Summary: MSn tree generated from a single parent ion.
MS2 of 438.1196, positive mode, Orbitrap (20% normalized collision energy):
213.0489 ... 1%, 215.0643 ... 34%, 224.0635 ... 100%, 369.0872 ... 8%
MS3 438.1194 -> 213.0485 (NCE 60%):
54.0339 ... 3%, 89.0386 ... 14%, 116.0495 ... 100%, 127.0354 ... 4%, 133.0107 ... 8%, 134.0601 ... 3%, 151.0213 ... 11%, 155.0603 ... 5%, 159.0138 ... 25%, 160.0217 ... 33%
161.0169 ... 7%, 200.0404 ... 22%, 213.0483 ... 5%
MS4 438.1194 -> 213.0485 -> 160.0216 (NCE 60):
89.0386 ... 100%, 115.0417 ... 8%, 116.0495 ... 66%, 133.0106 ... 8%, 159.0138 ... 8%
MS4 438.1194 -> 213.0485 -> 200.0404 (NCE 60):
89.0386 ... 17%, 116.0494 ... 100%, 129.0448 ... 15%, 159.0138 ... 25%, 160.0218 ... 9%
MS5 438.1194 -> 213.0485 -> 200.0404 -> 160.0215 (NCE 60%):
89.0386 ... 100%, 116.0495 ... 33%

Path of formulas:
C22H18F2N5OS+ -(C10H9F2N3O)-> C12H9N2S+ -(C3H3N)-> C9H6NS+
C22H18F2N5OS+ -(C10H9F2N3O)-> C12H9N2S+ -(CH)-> C11H8N2S+ -(C2H2N)-> C9H6NS+
How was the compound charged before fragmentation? [M+H]+. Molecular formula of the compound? C22H17F2N5OS. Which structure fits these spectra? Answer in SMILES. CC(c1nc(-c2ccc(C#N)cc2)cs1)C(O)(Cn1cncn1)c1ccc(F)cc1F. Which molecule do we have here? Ravuconazole.
